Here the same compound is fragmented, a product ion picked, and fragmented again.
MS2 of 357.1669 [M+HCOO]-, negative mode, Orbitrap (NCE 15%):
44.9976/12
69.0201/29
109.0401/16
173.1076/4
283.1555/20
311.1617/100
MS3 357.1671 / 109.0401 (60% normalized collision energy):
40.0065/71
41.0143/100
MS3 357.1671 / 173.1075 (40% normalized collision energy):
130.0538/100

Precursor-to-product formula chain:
C17H21N6O3-, minus C6H8N4O3 gives C11H13N2-
FORMULA: C16H20N6O
SMILES: CC(C)n1ccc2c(NC(=O)CCCn3cnnn3)cccc21
